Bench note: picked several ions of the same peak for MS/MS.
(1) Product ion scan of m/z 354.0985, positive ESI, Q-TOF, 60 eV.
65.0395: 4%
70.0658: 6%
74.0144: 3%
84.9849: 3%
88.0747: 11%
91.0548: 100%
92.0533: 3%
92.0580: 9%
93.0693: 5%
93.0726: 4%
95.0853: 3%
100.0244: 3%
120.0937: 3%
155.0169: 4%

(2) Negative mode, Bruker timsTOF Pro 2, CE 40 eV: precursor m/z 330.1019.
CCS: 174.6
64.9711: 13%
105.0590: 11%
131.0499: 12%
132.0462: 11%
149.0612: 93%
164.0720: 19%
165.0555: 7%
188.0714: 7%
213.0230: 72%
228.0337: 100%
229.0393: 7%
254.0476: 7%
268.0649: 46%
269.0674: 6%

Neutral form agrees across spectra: 331.1093 from 354.0985 as [M+Na]+; 331.1092 from 330.1019 as [M-H]-.
- Which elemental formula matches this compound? C14H21NO6S
- For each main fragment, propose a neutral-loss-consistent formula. from the [M-H]- precursor, 268.0649 C12H14NO4S-; 228.0337 C9H10NO4S-; 213.0230 C9H9O4S-; 149.0612 C9H9O2-; 64.9711 HO2S-
- SMILES: COCC(CCO)NS(=O)(=O)c1cccc(C(=O)OC)c1C
- Which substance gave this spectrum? methyl 3-[(4-hydroxy-1-methoxybutan-2-yl)sulfamoyl]-2-methylbenzoate
